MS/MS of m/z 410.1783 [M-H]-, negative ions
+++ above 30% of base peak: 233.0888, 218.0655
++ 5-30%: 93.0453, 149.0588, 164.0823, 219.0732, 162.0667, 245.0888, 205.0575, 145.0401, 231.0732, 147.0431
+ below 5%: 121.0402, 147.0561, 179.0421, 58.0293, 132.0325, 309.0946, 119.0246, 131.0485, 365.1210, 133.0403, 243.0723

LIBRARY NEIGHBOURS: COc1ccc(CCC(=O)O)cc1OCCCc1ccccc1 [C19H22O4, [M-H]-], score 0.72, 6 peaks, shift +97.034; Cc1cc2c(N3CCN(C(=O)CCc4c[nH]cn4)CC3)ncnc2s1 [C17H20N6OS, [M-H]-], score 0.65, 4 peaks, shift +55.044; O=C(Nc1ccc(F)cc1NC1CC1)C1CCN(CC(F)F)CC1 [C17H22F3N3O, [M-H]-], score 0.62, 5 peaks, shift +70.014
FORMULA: C22H23F2N5O
FRAGMENTS: 233.0888 C13H11F2N2-, 218.0655 C12H8F2N2-, 93.0453 C5H5N2-
GROUPS: amide; benzene ring; pyridine; piperidine; imidazole; aryl fluoride
SMILES: CN(C)C(=O)c1cccnc1N1CCC(c2ncc(-c3ccc(F)c(F)c3)[nH]2)CC1
INSTRUMENT: Orbitrap ID-X
COLLISION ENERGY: NCE 60%
